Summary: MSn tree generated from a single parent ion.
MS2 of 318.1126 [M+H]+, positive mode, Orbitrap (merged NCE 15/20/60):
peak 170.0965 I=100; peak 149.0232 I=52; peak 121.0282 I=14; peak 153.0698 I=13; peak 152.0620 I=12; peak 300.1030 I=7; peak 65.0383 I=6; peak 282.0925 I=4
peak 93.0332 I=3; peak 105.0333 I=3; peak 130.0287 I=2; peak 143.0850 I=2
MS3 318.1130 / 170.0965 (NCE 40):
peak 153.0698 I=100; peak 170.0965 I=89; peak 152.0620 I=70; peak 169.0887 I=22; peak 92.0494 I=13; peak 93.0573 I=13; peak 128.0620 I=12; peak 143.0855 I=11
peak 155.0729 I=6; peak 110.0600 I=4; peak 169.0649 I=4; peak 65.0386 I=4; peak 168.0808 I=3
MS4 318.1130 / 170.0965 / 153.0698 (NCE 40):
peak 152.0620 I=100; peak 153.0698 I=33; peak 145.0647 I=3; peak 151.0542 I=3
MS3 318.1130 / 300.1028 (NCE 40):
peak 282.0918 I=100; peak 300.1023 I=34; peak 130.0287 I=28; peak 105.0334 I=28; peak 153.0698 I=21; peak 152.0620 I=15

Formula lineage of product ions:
C20H16NO3+, minus C8H4O3 gives C12H12N+, minus H3N gives C12H9+
C20H16NO3+, minus H2O gives C20H14NO2+
Question: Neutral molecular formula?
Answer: C20H15NO3
Question: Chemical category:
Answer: Anilides
Question: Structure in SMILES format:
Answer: O=C(O)c1ccccc1C(=O)Nc1ccc(-c2ccccc2)cc1
Question: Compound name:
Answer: Kartogenin
